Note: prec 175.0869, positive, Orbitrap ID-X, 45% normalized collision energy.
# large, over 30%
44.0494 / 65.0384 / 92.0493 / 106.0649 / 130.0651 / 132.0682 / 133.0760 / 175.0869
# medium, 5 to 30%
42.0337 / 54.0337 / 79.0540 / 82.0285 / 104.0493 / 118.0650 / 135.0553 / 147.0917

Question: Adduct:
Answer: [M+H]+
Question: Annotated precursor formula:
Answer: C10H11N2O+
Question: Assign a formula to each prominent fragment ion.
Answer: 133.0760 C8H9N2+; 130.0651 C9H8N+; 106.0649 C7H8N+; 92.0493 C6H6N+; 44.0494 C2H6N+
Question: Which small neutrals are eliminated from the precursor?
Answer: CH3NO (formamide (or NH3 + CO)) to 130.0651
Question: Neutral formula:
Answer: C10H10N2O
Question: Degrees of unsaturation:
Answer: 7
Question: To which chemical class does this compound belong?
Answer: Azolines / Pyrazolines
Question: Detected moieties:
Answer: lactam, benzene ring
Question: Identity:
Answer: edaravone
Question: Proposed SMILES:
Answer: CC1=NN(c2ccccc2)C(=O)C1
Question: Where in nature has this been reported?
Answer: Homo sapiens
